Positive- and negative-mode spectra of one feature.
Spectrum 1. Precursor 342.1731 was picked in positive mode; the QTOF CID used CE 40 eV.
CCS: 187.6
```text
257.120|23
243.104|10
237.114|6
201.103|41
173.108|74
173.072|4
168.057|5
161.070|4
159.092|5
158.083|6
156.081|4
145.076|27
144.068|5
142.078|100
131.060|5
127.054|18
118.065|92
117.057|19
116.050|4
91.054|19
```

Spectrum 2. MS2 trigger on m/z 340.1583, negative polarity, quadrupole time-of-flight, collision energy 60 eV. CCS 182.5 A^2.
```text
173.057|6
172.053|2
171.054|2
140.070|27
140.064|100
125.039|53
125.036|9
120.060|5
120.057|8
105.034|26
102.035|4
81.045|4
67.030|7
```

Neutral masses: 341.1658 from 342.1731 as [M+H]+; 341.1656 from 340.1583 as [M-H]-.
1. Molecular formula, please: C18H20FN5O
2. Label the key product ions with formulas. from the [M+H]+ precursor, 201.103 C12H13N2O+; 173.108 C11H13N2+; 145.076 C9H9N2+; 142.078 C6H9FN3+; 118.065 C8H8N+
3. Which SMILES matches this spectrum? CCc1ncnc(NC2CC(=O)N(C3CC3)C2c2cccnc2)c1F
4. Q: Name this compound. (4R,5S)-1-cyclopropyl-4-[(6-ethyl-5-fluoropyrimidin-4-yl)amino]-5-(pyridin-3-yl)pyrrolidin-2-one
